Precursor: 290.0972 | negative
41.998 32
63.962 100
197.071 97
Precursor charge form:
[M-H]-
Neutral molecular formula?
C14H17N3O2S
Structure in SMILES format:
CN(C)S(=O)(=O)c1ccc(NCc2ccccc2)nc1
MS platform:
Orbitrap ID-X
CE:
NCE 60%
